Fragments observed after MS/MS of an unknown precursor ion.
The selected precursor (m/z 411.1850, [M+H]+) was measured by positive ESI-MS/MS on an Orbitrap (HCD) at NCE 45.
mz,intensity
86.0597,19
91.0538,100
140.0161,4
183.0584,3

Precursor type [M+H]+; M(neutral) = 411.1850 - 1.0073 = 410.1777 Da.
Against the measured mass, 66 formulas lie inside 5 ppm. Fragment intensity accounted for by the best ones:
C22H26N4O2S +0.2 ppm, 100%
C12H24F2N10O2S +1.2 ppm, 100%
C14H30N6O4S2 +1.8 ppm, 100%
Equal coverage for C22H26N4O2S and C14H30N6O4S2 in the MS/MS; the formula we report is C22H26N4O2S (+0.2 ppm, RDBE 12).
Identify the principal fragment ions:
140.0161 C6H6NOS+, loss of C16H21N3O
91.0538 C7H7+, loss of C15H20N4O2S; benzyl/tropylium
86.0597 C4H8NO+, loss of C18H19N3OS
For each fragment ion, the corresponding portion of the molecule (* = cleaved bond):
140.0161 *C(=O)CCc1cncs1
91.0538 *Cc1ccccc1
86.0597 *C1COCCN1*
ID: c1(C)nn(Cc2ccccc2)c(C)c1C1COCCN1C(=O)CCc1cncs1  FORMULA: C22H26N4O2S
